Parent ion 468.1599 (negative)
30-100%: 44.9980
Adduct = [M+HCOO]-
Neutral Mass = 423.1619
Formula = C21H19F2N7O
Smiles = Cc1nn(C)c2nc(-c3ccccc3)cc(C(=O)N3CCn4c(nnc4C(F)F)C3)c12
Instrument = Orbitrap ID-X
Collision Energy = 60% (normalized)
